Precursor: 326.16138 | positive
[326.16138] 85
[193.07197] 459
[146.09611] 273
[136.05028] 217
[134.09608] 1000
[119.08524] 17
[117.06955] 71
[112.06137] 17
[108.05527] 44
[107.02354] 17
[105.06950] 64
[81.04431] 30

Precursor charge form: [M+H]+. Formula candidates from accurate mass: C17H19N5O2 (+0.7 ppm), C17H27NOS2 (+2.1 ppm), C11H25Cl2N7 (-2.3 ppm), C16H23NO6 (+4.8 ppm); 16 CHNOPSFCl formulas within 5 ppm. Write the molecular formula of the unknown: C17H19N5O2. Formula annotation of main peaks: 193.07197 C8H9N4O2+, 146.09611 C10H12N+, 134.09608 C9H12N+. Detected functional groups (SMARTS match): tertiary amine, benzene ring, imidazole, pyrimidine. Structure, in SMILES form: Cn1c(=O)c2[nH]c(CN3CCc4ccccc4C3)nc2n(C)c1=O. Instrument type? Orbitrap ID-X. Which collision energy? NCE 20/30/60 merged.
